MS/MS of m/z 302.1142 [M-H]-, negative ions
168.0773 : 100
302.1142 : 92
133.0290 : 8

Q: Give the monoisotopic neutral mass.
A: 303.1219
Q: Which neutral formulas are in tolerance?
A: C10H18ClN7O2 (+1.4 ppm), C15H17N3O4 (-1.4 ppm), C8H23ClN5O3P (-4.0 ppm); 15 CHNOPSFCl formulas within 5 ppm
Q: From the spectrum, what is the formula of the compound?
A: C15H17N3O4
Q: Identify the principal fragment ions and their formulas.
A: 168.0773 C7H10N3O2-; 133.0290 C8H5O2-
Q: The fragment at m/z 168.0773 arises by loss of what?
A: C8H6O2
Q: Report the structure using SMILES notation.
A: O=C1NC(=O)C2(CCCN(C(=O)Cc3ccc(O)cc3)C2)N1
Q: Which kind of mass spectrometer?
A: Orbitrap ID-X
Q: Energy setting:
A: NCE 20
